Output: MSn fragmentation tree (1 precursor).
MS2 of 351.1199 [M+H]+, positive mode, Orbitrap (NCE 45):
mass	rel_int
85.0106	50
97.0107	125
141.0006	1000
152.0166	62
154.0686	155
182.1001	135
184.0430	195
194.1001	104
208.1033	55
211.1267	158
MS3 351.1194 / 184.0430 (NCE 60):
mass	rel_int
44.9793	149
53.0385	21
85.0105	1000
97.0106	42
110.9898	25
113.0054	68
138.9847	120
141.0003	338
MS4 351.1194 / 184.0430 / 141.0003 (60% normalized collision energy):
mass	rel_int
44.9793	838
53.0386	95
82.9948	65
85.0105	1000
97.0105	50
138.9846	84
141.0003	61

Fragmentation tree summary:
C17H23N2O2S2+, minus C9H13NS gives C8H10NO2S+, minus C2H5N gives C6H5O2S+
Q: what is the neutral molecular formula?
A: C17H22N2O2S2
Q: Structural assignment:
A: n1c(C(C)C)csc1C1CCCN(Cc2ccsc2C(=O)O)C1
